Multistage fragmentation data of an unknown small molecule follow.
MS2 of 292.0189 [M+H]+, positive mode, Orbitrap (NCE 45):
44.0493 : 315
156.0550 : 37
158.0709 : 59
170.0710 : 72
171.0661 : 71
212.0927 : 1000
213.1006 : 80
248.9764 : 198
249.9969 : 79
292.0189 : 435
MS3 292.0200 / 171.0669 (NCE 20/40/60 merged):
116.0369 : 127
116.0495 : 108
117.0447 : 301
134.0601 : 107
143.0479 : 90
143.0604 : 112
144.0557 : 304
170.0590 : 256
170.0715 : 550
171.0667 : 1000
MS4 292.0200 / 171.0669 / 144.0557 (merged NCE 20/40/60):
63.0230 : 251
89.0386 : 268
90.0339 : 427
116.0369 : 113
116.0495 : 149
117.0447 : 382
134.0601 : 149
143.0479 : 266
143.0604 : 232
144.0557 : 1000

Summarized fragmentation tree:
C11H11BrN5+, minus C2H4BrN gives C9H7N4+, minus CHN gives C8H6N3+
- What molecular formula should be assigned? C11H10BrN5
- Which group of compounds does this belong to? Benzodiazines
- 2D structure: Brc1c(NC2=NCCN2)ccc2nccnc12
- Name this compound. brimonidine
